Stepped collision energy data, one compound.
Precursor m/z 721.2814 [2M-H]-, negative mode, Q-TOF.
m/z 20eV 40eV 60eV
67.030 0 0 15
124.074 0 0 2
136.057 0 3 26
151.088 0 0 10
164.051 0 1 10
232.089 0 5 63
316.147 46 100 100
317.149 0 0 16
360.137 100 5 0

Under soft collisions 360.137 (C18H19FN3O4-) leads; under hard collisions 316.147 (C17H19FN3O2-) leads.
- Which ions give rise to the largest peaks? 360.137 C18H19FN3O4-, 316.147 C17H19FN3O2-, 232.089 C12H11FN3O-, 151.088 C8H11N2O-, 136.057 C8H7FN-, 67.030 C3H3N2-
- Determine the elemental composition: C18H20FN3O4
- Assigned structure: c1cn(C2CCOCC2)nc1C(=O)NC(C(=O)O)c1ccc(F)c(C)c1
